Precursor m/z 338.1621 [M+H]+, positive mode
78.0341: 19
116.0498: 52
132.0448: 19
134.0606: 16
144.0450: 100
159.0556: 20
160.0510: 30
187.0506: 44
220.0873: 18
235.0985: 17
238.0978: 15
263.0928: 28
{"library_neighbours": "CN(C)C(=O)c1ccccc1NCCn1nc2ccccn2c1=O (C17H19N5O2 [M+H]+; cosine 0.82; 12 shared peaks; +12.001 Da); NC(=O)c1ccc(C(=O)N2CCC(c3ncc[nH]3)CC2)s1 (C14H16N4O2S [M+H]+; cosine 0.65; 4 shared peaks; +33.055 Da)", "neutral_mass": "337.1539", "formula": "C18H19N5O2", "groups": "amide, aniline nitrogen, benzene ring, pyridine", "smiles": "O=C(NC1CC1)c1ccccc1NCCn1nc2ccccn2c1=O", "name": "N-cyclopropyl-2-[(2-{3-oxo-2H,3H-[1,2,4]triazolo[4,3-a]pyridin-2-yl}ethyl)amino]benzamide", "instrument": "Bruker timsTOF Pro 2", "collision_energy": "40 eV", "ccs": "183.5"}
